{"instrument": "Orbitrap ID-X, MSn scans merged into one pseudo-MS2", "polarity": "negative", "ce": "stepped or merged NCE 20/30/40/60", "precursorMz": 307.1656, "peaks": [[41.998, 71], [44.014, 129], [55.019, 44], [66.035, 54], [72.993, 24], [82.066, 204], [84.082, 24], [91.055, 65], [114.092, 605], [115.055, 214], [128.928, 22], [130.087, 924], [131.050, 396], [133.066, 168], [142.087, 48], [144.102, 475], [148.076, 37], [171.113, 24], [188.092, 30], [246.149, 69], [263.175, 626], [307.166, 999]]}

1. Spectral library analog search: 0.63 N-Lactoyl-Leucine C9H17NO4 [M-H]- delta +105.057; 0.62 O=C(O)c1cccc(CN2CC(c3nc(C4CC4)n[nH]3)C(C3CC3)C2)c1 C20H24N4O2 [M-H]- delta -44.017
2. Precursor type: [M-H]-
3. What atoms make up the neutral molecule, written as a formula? C16H24N2O4
4. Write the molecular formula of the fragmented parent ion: C16H23N2O4-
5. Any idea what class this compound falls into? Organic acids and derivatives > Peptidomimetics > Hybrid peptides
6. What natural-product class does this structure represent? Amino acids and Peptides > Small peptides > Dipeptides
7. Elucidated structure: C(c1ccccc1)C(N)C(O)C(=O)NC(CC(C)C)C(=O)O
8. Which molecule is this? Bestatin
9. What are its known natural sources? Streptomyces olivoreticuli, Streptomyces abikoensis
